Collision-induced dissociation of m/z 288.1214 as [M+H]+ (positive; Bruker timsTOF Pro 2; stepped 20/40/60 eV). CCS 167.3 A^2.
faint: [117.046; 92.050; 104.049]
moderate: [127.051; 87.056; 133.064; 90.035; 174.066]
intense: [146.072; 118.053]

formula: C12H13N7O2
smiles: O=C(CNc1cccc(-n2cnnn2)c1)N1CCNC1=O
